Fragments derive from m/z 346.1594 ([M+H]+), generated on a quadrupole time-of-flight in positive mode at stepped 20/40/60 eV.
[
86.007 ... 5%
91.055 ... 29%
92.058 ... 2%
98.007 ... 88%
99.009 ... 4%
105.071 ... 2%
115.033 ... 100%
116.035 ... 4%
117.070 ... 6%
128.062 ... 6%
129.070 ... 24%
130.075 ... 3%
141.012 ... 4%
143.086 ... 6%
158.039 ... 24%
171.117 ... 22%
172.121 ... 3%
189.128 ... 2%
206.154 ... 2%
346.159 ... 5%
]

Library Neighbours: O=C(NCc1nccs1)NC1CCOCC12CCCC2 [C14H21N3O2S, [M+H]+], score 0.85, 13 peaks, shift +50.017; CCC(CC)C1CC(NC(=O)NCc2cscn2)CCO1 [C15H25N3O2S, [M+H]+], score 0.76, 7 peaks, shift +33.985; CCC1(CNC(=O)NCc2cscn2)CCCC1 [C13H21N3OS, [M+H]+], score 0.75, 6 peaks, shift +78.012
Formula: C18H23N3O2S
Fragments: 171.117 C13H15+, 158.039 C5H8N3OS+, 143.086 C11H11+, 129.070 C10H9+, 128.062 C10H8+, 115.033 C4H7N2S+, 98.007 C4H4NS+, 91.055 C7H7+
Diagnostic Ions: 91.055 = benzyl/tropylium
Groups: alcohol, urea, benzene ring, thiazole
Smiles: O=C(NCc1nccs1)NC(c1ccccc1)C1(CO)CCCC1
